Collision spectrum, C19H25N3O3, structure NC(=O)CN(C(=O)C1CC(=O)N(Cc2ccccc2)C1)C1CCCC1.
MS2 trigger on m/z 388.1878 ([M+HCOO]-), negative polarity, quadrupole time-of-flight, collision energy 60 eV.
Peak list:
mz = { 81.022, 104.051, 109.018, 111.034, 141.103, 180.101, 200.071, 213.075 };
h = { 110, 76, 321, 128, 1000, 79, 266, 101 };
